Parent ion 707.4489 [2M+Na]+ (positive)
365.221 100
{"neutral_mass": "342.2307", "formula": "C21H30N2O2", "fragments": "365.221 C21H30N2NaO2+", "instrument": "Bruker timsTOF Pro 2", "collision_energy": "stepped 20/40/60 eV", "ccs": "254.3"}
